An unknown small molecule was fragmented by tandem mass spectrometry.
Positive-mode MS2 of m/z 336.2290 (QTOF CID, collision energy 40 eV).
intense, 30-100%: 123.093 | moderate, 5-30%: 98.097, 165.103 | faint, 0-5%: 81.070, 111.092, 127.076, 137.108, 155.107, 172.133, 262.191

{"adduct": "[M+H]+", "formula": "C18H29N3O3", "name": "ethyl 1-[3-(1,3,5-trimethyl-1H-pyrazol-4-yl)propanamido]cyclohexane-1-carboxylate", "smiles": "CCOC(=O)C1(NC(=O)CCc2c(C)nn(C)c2C)CCCCC1"}
